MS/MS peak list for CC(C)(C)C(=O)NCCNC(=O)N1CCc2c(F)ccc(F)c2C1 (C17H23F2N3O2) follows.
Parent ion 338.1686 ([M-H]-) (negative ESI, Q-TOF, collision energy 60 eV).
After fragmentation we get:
# big peaks [> 30 %]
113.0203 / 143.1173 / 148.0585
# mid-size peaks [5–30 %]
143.1221 / 191.0603
CCS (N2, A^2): 181.2
